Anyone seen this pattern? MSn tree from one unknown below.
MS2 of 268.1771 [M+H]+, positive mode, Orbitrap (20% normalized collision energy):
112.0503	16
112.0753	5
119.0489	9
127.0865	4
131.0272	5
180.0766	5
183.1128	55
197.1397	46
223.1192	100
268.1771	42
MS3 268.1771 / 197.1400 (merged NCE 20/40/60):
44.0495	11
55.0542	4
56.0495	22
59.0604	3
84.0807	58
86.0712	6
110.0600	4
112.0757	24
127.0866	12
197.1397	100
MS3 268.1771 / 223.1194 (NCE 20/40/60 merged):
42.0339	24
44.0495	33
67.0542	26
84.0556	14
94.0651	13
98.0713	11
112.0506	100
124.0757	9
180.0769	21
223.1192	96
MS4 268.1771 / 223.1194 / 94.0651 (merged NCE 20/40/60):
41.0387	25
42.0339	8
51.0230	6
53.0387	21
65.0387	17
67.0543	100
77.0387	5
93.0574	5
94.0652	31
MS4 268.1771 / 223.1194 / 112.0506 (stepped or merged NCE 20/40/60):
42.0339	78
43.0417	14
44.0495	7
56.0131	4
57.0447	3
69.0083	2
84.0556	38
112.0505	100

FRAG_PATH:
C12H22N5O2+, minus C3H5NO gives C9H17N4O+
C12H22N5O2+, minus C2H7N gives C10H15N4O2+, minus C4H7N3O2 gives C6H8N+
C12H22N5O2+, minus C2H7N gives C10H15N4O2+, minus C6H9NO gives C4H6N3O+
Q: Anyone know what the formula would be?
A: C12H21N5O2
Q: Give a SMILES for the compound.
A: CCNC(=O)N1CCCC(c2nc(N(C)C)no2)C1
